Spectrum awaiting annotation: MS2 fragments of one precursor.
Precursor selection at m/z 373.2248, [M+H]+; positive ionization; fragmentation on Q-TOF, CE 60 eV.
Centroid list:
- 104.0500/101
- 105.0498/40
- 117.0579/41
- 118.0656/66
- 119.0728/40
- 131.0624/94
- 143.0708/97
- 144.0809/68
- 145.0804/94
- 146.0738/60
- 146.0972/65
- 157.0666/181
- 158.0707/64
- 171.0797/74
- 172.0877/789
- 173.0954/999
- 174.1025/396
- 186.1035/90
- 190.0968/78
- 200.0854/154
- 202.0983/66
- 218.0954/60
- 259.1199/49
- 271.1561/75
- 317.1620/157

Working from [M+H]+: M = 373.2248 - 1.0073 = 372.2175 Da.
Elemental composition C20H28N4O3 (+3.7 ppm, RDBE 9), picked from 46 formulas within 10 ppm.
With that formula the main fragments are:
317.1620 C16H21N4O3+, loss of butene (C4H8)
271.1561 C15H19N4O+, loss of C5H10O2
259.1199 C13H15N4O2+, loss of C7H14O
202.0983 C11H12N3O+, loss of C9H17NO2
186.1035 C11H12N3+, loss of C9H17NO3
172.0877 C10H10N3+, loss of C10H19NO3
Putative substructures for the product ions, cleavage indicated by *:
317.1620 *n1nc(C)c2c(C(=O)N3CC(O)CC3CO)cc(C3CC3)nc21
271.1561 *N(*)C(=O)c1cc(C2CC2)nc2c1c(C)nn2C(C)(C)C
202.0983 *C(=O)c1cc(C2CC2)nc2c1c(C)nn2*
186.1035 *c1cc(*)c2c(C)nn(C(C)(C)C)c2n1
Confirmed: c1(C2CC2)cc(C(=O)N2CC(O)CC2CO)c2c(C)nn(C(C)(C)C)c2n1 (C20H28N4O3).
Other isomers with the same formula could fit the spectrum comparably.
